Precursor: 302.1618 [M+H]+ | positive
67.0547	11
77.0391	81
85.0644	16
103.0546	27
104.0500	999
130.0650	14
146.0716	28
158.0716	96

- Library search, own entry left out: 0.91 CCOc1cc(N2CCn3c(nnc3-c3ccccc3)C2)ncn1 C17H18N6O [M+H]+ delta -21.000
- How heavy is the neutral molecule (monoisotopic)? 301.1539
- What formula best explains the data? C15H19N5O2
- Label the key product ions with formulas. 158.0716 C9H8N3+, 77.0391 C6H5+
- SMILES: O=C(NCc1nc(-c2ccccc2)n[nH]1)NCC1CCCO1
- Which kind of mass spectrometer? Bruker timsTOF Pro 2
- Which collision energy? 60 eV
- CCS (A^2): 173.8
